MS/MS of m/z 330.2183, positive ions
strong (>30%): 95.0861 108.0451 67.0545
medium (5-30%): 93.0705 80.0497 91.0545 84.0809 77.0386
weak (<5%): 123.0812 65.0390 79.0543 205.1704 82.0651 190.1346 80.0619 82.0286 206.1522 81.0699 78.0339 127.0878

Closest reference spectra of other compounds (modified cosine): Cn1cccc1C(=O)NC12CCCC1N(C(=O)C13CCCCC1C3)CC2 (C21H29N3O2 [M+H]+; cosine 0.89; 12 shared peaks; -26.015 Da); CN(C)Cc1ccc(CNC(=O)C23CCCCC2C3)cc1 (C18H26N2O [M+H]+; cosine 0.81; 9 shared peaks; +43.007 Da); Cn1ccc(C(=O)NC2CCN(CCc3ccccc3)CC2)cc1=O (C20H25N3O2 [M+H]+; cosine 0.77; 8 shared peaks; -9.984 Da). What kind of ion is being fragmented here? [M+H]+. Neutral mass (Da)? 329.2103. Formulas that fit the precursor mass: C19H27N3O2 (+2.1 ppm), C9H25F2N9O2 (+3.3 ppm), C18H32ClNO2 (-3.4 ppm); 19 CHNOPSFCl formulas within 10 ppm. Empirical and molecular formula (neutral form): C19H27N3O2. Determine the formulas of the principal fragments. 108.0451 C6H6NO+; 95.0861 C7H11+; 93.0705 C7H9+; 91.0545 C7H7+; 84.0809 C5H10N+; 80.0497 C5H6N+; 77.0386 C6H5+; 67.0545 C5H7+. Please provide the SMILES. Cn1cccc1C(=O)NCC1CCCN1C(=O)C12CCCCC1C2. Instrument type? Bruker timsTOF Pro 2. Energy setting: 60 eV. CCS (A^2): 184.8.
